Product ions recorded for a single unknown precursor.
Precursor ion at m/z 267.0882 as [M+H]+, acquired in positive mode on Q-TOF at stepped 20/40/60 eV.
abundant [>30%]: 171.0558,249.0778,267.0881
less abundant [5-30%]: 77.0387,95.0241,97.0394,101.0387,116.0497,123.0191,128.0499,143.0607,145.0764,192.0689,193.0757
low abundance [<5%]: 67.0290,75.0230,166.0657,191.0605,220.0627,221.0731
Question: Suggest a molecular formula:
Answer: C14H10N4O2
Question: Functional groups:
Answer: amide, benzene ring, pyridine
Question: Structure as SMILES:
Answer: O=C(Nc1cccc2cccnc12)c1ccc(=O)[nH]n1
Question: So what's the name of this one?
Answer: 6-oxo-N-(quinolin-8-yl)-1,6-dihydropyridazine-3-carboxamide
